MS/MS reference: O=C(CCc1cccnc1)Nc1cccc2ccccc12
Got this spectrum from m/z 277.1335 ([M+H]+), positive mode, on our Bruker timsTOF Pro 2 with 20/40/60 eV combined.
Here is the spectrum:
77.039 4 C6H5+
78.035 5 C5H4N+
79.042 3 C5H5N+
92.050 7 C6H6N+
93.058 14 C6H7N+
106.066 36 C7H8N+
115.055 4
117.068 6
127.055 20 C10H7+
134.061 18 C8H8NO+
143.073 12 C10H9N+
144.081 59 C10H10N+
277.134 100 C18H17N2O+
Collision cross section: 170.5
